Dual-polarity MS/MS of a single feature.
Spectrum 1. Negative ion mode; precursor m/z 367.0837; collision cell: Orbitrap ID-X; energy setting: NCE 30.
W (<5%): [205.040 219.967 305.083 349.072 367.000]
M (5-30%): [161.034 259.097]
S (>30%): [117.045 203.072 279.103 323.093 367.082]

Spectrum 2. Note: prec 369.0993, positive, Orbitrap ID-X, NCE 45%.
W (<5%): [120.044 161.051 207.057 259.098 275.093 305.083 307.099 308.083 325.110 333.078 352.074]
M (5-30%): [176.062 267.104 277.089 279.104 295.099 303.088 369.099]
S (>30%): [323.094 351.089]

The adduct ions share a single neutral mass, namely 368.0910 from 367.0837 as [M-H]-, 368.0920 from 369.0993 as [M+H]+.
Give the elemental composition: C18H13FN4O4
Which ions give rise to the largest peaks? from the [M-H]- precursor, 349.072 C18H10FN4O3-, 323.093 C17H12FN4O2-, 305.083 C17H10FN4O-, 279.103 C16H12FN4-, 259.097 C16H11N4-
Candidate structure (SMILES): O=C(O)c1ccc(Nc2nc(Nc3cccc(C(=O)O)c3)ncc2F)cc1
